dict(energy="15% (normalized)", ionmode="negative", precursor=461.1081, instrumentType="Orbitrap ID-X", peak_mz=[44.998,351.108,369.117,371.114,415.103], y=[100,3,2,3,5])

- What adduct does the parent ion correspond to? [M+HCOO]-
- Formula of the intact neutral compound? C20H15F3N4O3
- What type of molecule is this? Organoheterocyclic compounds > Diazanaphthalenes > Naphthyridines
- Proposed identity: Trovafloxacin
- 2D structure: NC1C2CN(c3nc4c(cc3F)c(=O)c(C(=O)O)cn4-c3ccc(F)cc3F)CC12
